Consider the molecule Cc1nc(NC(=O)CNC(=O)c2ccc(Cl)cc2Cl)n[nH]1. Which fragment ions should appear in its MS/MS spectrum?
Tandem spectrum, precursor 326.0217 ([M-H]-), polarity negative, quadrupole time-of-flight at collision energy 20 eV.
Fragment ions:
ABUNDANT: 123.0315 180.0529 227.9627 326.0220
LESS ABUNDANT: 97.0520 137.0472 166.0061 183.9728
Collision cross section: 175.1
